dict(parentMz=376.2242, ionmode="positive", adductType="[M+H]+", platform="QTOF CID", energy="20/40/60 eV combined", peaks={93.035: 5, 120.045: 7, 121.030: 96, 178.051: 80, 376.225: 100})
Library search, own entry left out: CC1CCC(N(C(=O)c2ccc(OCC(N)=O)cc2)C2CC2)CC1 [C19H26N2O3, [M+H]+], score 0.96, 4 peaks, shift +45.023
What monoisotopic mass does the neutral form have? 375.2158
Anyone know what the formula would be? C20H29N3O4
SMILES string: NC(=O)COc1ccc(C(=O)N2CCC(CCN3CCOCC3)CC2)cc1
